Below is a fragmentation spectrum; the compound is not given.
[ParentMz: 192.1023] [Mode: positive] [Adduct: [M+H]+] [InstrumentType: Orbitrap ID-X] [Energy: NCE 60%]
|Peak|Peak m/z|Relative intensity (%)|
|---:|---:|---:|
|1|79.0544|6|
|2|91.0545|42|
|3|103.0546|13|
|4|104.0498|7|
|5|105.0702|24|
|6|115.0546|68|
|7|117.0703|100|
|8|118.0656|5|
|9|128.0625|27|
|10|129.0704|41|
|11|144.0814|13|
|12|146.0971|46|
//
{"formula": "C11H13NO2", "smiles": "O=C(O)C1NCCC1c1ccccc1"}
